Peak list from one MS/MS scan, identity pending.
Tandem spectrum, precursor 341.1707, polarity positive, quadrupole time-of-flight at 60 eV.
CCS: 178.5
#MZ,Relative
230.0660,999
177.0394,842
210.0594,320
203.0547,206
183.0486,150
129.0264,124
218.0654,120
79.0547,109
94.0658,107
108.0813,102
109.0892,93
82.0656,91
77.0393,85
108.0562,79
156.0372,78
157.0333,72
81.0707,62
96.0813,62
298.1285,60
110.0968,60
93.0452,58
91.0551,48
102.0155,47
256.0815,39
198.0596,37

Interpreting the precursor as [M+H]+ gives M = 341.1707 - 1.0073, i.e. 340.1634 Da.
46 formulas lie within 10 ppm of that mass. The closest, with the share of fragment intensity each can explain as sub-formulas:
C10H25FN8S2 +1.9 ppm, 92%
C15H19F3N6 +3.2 ppm, 100%
C17H25FN2O2S +4.0 ppm, 93%
Going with C15H19F3N6 here - most fragments fit it, +3.2 ppm off, RDBE 8.
The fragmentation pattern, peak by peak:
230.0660 C8H7F3N5+, loss of C7H13N
218.0654 C7H7F3N5+, loss of C8H13N
210.0594 C8H6F2N5+, loss of C7H14FN
203.0547 C7H6F3N4+, loss of C8H14N2
183.0486 C7H5F2N4+, loss of C8H15FN2
108.0813 C7H10N+, loss of C8H10F3N5
94.0658 C6H8N+, loss of C9H12F3N5
82.0656 C5H8N+, loss of C10H12F3N5
79.0547 C6H7+, loss of C9H13F3N6
Q: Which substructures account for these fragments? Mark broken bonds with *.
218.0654 *N(*)c1cc(C)nc2nc(C(F)(F)F)nn12
203.0547 *c1cc(C)nc2nc(C(F)(F)F)nn12
94.0658 *C1CCN(C)CC1*
The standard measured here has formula C15H19F3N6 and structure C1C2CN(c3cc(C)nc4nc(C(F)(F)F)nn34)CC2CCN1C.
